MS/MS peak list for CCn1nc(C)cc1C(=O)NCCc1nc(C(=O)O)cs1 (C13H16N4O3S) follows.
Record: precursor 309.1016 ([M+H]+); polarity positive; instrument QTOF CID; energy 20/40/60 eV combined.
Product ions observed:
#Mass | relative abundance | assignment
82.0539 | 6 | C4H6N2+
109.0405 | 100 | C5H5N2O+
110.0065 | 9 | C5H4NS+
111.0926 | 8 | C6H11N2+
112.0225 | 7 | C5H6NS+
126.0014 | 3 | C5H4NOS+
137.0718 | 80 | C7H9N2O+
138.0017 | 78 | C6H4NOS+
154.0982 | 14 | C7H12N3O+
155.0281 | 4 | C6H7N2OS+
156.0122 | 53 | C6H6NO2S+
166.0984 | 9 | C8H12N3O+
181.0073 | 5 | C7H5N2O2S+
199.0177 | 3 | C7H7N2O3S+
234.0335 | 6 | 
262.0654 | 25 | C12H12N3O2S+
291.0915 | 6 | C13H15N4O2S+
309.1018 | 67 | C13H17N4O3S+
